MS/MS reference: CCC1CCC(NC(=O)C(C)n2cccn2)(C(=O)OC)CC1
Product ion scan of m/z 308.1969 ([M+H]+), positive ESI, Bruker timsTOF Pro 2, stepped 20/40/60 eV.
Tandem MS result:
> 67.0547 4
> 68.0500 3
> 69.0451 3
> 95.0611 76
> 109.1019 7
> 126.1286 10
> 152.1442 11
> 248.1760 100
> 308.1967 3
CCS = 174.0
